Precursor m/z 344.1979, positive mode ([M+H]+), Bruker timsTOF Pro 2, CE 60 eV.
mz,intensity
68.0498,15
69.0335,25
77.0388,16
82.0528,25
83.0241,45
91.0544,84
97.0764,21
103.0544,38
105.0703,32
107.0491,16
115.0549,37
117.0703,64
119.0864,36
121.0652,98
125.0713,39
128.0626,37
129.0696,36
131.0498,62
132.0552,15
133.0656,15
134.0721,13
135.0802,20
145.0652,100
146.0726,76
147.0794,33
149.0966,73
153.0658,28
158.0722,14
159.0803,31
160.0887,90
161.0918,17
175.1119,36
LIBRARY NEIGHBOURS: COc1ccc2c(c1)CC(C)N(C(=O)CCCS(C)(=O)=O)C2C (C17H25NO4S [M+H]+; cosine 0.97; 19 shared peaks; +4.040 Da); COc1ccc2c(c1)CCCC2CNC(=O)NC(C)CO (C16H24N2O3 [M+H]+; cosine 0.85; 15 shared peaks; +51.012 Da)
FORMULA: C19H25N3O3
FRAGMENTS: 160.0887 C9H10N3+; 146.0726 C8H8N3+; 145.0652 C10H9O+; 121.0652 C8H9O+; 91.0544 C7H7+
SMILES: COc1ccc2c(c1)CC(C)N(C(=O)CCCc1nc(C)no1)C2C
